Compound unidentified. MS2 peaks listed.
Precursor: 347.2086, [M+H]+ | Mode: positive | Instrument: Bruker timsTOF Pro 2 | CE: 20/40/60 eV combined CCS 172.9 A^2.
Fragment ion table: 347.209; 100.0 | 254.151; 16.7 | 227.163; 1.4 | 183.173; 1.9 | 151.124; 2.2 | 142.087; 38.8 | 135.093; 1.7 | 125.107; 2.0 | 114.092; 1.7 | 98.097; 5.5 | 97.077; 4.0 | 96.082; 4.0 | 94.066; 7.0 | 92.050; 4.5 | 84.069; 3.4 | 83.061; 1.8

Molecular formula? C18H26N4O3. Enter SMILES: O=C(O)CN1CCCCC(N2CCN(Cc3cccnc3)CC2)C1=O.
